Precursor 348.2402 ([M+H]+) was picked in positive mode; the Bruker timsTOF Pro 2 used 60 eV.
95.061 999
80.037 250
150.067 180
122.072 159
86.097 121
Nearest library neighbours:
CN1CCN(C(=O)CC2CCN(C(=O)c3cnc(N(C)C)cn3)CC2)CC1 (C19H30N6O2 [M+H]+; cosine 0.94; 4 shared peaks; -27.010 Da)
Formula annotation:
C18H29N5O2
Peak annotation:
150.067 C7H8N3O+, 122.072 C6H8N3+, 80.037 C4H4N2+
Inferred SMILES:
CN(C)c1cnc(C(=O)NCC2(N3CCCCC3)CCOCC2)cn1
